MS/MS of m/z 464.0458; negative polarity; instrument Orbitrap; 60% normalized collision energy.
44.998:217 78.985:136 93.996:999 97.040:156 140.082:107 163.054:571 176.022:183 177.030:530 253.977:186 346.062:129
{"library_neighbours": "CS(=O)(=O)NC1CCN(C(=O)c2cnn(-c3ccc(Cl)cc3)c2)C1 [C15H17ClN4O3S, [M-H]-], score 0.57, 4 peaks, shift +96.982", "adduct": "[M+HCOO]-", "candidate_formulas": "C16H19Cl2N3O4S (+0.6 ppm), C12H20ClFN3O6PS (-1.7 ppm), C14H21Cl2FNO6P (+2.0 ppm), C16H12F3NO9 (+2.8 ppm), C9H21ClF2N3O7PS (-4.4 ppm); 126 CHNOPSFCl formulas within 5 ppm", "formula": "C16H19Cl2N3O4S", "fragments": "163.054 C5H11N2O2S-, 97.040 C4H5N2O-, 93.996 CH4NO2S-", "smiles": "CS(=O)(=O)N1CCN(C(=O)CNC(=O)C=Cc2ccc(Cl)c(Cl)c2)CC1"}
